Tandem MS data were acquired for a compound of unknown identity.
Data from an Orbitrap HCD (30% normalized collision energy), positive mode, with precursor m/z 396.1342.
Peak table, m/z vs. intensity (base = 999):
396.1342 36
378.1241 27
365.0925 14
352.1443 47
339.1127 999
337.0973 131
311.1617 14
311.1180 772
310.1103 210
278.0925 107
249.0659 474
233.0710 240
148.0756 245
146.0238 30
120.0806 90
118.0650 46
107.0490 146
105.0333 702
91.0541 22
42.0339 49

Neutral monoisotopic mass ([M+H]+): 396.1342 - 1.0073 = 395.1269 Da
A 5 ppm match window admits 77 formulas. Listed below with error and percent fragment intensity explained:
C24H17N3O3 -0.2 ppm, 100%
C14H15F2N9O3 +0.8 ppm, 100%
C17H22F4NO3P -1.1 ppm, 100%
C16H27ClNO6P +1.2 ppm, 99%
C18H18N7O2P +2.4 ppm, 99%
Equal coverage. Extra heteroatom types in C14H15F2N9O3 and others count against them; C24H17N3O3 stands (-0.2 ppm, RDBE 18).
Main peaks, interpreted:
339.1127 C22H15N2O2+, loss of C2H3NO
337.0973 C22H13N2O2+, loss of C2H5NO
311.1180 C21H15N2O+, loss of C3H3NO2
310.1103 C21H14N2O+, loss of C3H4NO2
249.0659 C15H9N2O2+, loss of C9H9NO
233.0710 C15H9N2O+, loss of C9H9NO2
148.0756 C9H10NO+, loss of C15H8N2O2
107.0490 C7H7O+, loss of C17H11N3O2
105.0333 C7H5O+, loss of C17H13N3O2; benzoyl
Cleavage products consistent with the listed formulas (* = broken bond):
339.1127 *c1ccccc1-n1c(C2(*)OC2c2ccccc2)nc2ccccc2c1=O
337.0973 *c1ccccc1-n1c(C2(*)OC2c2ccccc2)nc2ccccc2c1=O
249.0659 *C(=O)c1ccccc1-n1c(*)nc2ccccc2c1=O
148.0756 *N(C)C1(*)OC1c1ccccc1
Can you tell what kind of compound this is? Organoheterocyclic compounds / Pyrimidodiazepines
The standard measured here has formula C24H17N3O3 and structure N1(C)C(=O)c2ccccc2-n2c(nc3ccccc3c2=O)C12OC2c1ccccc1.
